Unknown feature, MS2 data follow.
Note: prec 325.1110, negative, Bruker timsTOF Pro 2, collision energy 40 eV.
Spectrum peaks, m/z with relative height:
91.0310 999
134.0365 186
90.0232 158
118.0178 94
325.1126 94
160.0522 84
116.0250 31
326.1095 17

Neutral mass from [M-H]-: 325.1110 + 1.0073 = 326.1183 Da.
formula_candidates=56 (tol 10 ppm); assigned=C17H15FN4O2; error=+1.1 ppm; rdbe=12
Working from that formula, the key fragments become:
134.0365 C6H4N3O-, loss of C11H10FNO
116.0250 C6H2N3-, loss of C11H12FNO2
This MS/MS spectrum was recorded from N#Cc1c[nH]c(C(=O)NC2CCN(Cc3ccc(F)cc3)C2=O)c1, which has the formula C17H15FN4O2.
